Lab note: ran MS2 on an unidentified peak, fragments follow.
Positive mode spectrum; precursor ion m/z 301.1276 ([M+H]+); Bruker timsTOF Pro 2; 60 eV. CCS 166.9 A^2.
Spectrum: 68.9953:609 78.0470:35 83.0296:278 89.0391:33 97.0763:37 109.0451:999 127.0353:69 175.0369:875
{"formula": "C13H15F3N4O", "smiles": "CN(Cc1ccc(OC(F)(F)F)cc1)Cc1cn(C)nn1"}
